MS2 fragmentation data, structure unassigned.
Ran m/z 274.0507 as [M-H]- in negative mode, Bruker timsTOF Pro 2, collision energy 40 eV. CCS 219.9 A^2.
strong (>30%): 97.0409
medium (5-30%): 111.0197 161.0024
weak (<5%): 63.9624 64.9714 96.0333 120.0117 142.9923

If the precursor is [M-H]-, then M = 274.0507 + 1.0073 = 275.0580 Da.
42 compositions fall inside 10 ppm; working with C9H13N3O5S (+1.4 ppm; RDBE 5).
Assign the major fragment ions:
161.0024 C4H5N2O3S-, loss of C5H7NO2
97.0409 C4H5N2O-, loss of C5H7NO4S
96.0333 C4H4N2O-, loss of C5H8NO4S
Likely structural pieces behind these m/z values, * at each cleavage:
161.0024 *S(=O)(=O)c1c(N)noc1C
97.0409 *c1c(N)noc1C
96.0333 *c1c(N)noc1C
Match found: C9H13N3O5S / C=CCN(CC(=O)O)S(=O)(=O)c1c(N)noc1C
